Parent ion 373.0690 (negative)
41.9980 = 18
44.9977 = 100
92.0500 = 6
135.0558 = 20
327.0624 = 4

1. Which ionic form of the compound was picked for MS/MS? [M+HCOO]-
2. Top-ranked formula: C17H16N2OS2
3. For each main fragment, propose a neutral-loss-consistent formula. 327.0624 C17H15N2OS2-, 135.0558 C7H7N2O-, 92.0500 C6H6N-, 41.9980 CNO-
4. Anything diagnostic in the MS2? 41.9980 = cyanate
5. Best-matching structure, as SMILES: O=C(NCCc1ccc(-c2cccs2)s1)Nc1ccccc1
6. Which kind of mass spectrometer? Orbitrap ID-X
7. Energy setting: NCE 20
